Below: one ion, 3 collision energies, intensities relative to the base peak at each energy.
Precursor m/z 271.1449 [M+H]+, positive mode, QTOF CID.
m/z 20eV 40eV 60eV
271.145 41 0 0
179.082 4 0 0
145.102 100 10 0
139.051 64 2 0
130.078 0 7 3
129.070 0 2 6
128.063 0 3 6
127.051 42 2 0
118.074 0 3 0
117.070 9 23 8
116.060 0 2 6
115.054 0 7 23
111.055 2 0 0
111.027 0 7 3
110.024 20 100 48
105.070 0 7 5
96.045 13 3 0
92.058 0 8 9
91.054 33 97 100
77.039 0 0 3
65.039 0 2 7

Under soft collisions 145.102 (C11H13+) leads; under hard collisions 91.054 (C7H7+) leads.
Question: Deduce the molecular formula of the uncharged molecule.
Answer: C16H18N2O2
Question: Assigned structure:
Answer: Cc1cc(C(=O)N2CCCC2Cc2ccccc2)no1
